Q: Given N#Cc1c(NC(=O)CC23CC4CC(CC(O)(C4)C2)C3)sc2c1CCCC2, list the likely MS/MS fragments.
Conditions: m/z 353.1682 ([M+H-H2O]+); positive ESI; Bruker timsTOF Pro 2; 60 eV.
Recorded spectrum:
```
77.0385, 25
91.0545, 93
93.0702, 24
105.0701, 100
133.1015, 26
137.0176, 20
150.0375, 11
179.0643, 19
```
CCS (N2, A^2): 182.9
